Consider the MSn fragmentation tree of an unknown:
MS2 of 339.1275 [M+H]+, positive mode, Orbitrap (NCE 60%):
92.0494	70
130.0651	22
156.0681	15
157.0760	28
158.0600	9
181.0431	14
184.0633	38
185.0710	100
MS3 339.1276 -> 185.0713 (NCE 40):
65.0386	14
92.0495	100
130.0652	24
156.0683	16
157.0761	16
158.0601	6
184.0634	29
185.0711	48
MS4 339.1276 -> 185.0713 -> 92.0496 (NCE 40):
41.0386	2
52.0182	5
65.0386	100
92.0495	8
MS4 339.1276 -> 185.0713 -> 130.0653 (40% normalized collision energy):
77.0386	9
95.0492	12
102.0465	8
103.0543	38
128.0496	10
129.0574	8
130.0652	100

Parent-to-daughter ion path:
C18H19N4OS+ -(C7H10N2S)-> C11H9N2O+ -(C5H3NO)-> C6H6N+
C18H19N4OS+ -(C7H10N2S)-> C11H9N2O+ -(C2HNO)-> C9H8N+
1. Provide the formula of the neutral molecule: C18H18N4OS
2. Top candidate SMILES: O=C(Nc1nc2c(s1)CCCC2)c1cccn1Cc1ccncc1
3. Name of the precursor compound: 1-[(pyridin-4-yl)methyl]-N-(4,5,6,7-tetrahydro-1,3-benzothiazol-2-yl)-1H-pyrrole-2-carboxamide
